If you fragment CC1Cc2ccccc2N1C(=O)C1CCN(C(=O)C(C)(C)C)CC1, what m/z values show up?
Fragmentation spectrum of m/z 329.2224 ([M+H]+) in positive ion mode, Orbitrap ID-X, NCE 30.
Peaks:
small peaks, <5%:
82.065 [C5H8N+] 168.138 [C10H18NO+] 245.165 [C15H21N2O+]
mid-size peaks, 5-30%:
112.076 [C6H10NO+] 134.096 [C9H12N+] 196.133 [C11H18NO2+] 227.154 [C15H19N2+] 243.149 [C15H19N2O+] 329.222 [C20H29N2O2+]
big peaks, >30%:
57.070 [C4H9+]
